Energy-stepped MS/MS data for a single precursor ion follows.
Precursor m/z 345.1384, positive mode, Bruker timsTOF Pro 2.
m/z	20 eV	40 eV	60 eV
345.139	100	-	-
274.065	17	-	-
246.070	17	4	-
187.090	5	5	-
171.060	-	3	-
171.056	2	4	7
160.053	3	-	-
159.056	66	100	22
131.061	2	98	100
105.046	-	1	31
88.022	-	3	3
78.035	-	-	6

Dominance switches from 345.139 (C17H21N4O2S+) to 131.061 (C8H7N2+) across the collision energy range.
Adduct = [M+H]+
Fragments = 274.065 C13H12N3O2S+; 246.070 C12H12N3OS+; 159.056 C9H7N2O+; 131.061 C8H7N2+; 105.046 C6H5N2+
Formula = C17H20N4O2S
Name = 2-{imidazo[1,2-a]pyridin-2-yl}-1-[4-(pyrrolidine-1-carbonyl)-1,3-thiazolidin-3-yl]ethan-1-one
Smiles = O=C(C1CSCN1C(=O)Cc1cn2ccccc2n1)N1CCCC1
